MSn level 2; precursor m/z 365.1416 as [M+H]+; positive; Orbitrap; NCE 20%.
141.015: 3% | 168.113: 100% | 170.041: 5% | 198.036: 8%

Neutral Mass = 364.1347
Formula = C17H18F2N4O3
Precursor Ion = C17H19F2N4O3+
Fragments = 198.036 C9H6F2NO2+, 170.041 C8H6F2NO+, 168.113 C8H14N3O+
Smiles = Cc1noc(C2CCCN(C(=O)CNC(=O)c3ccc(F)c(F)c3)C2)n1
